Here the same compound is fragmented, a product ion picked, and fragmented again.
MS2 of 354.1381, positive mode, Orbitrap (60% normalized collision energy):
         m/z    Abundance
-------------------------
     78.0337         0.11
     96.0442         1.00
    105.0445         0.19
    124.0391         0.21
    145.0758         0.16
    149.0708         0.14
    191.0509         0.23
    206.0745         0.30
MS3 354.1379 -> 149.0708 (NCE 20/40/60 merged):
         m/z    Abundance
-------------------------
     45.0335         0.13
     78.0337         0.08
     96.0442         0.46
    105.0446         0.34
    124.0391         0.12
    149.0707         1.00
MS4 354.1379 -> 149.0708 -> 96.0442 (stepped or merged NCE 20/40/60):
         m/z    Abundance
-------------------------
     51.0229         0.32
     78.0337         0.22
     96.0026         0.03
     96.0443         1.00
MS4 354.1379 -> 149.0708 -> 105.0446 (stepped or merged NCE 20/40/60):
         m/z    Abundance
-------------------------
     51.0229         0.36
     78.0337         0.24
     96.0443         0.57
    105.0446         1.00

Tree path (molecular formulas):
C18H20N5OS+ -(C10H11N3S)-> C8H9N2O+ -(C3H3N)-> C5H6NO+
C18H20N5OS+ -(C10H11N3S)-> C8H9N2O+ -(C2H4O)-> C6H5N2+
1. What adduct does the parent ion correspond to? [M+H]+
2. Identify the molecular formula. C18H19N5OS
3. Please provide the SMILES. CCc1cc2c(N3CCN(C(=O)c4ccccn4)CC3)ncnc2s1
